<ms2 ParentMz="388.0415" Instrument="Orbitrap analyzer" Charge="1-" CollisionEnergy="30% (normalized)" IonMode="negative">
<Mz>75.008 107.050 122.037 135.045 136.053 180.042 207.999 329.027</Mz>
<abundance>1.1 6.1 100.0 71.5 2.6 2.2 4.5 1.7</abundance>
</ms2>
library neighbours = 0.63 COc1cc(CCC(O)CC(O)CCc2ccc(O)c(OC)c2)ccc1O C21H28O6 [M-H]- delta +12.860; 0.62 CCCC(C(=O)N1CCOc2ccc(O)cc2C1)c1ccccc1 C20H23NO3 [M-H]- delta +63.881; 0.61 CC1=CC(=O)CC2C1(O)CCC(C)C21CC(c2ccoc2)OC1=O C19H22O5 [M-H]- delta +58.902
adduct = [M-H]-
neutral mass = 389.0489
formula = C19H16ClNO4S
rdbe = 12
smiles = Cc1cc(OCc2nc(-c3ccccc3Cl)cs2)ccc1OCC(=O)O
